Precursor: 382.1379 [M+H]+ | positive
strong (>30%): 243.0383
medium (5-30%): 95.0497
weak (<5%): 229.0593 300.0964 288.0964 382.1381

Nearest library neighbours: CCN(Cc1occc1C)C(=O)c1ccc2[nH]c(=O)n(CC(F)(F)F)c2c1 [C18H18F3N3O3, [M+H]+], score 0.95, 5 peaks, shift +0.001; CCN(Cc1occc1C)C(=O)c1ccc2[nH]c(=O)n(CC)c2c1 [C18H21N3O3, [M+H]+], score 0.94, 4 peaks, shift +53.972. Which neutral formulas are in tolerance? C18H18F3N3O3 (+1.6 ppm), C13H22ClF2N7S (-2.0 ppm), C12H21ClFN7O4 (-5.6 ppm); 116 CHNOPSFCl formulas within 10 ppm. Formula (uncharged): C18H18F3N3O3. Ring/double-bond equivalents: 10. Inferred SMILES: CCN(Cc1occc1C)C(=O)c1ccc2c(c1)[nH]c(=O)n2CC(F)(F)F. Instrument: Bruker timsTOF Pro 2. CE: 20 eV. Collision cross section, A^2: 188.1.
